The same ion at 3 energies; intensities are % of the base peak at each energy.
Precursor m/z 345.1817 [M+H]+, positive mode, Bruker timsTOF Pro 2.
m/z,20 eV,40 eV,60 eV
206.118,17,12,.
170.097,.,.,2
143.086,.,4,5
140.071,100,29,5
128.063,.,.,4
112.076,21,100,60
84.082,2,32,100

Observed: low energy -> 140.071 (C7H10NO2+) base peak; high energy -> 84.082 (C5H10N+) base peak.
FORMULA: C19H24N2O4
SMILES: C1(c2ccccc2C(=O)O)CCN(C(=O)CN2CCCCC2=O)CC1
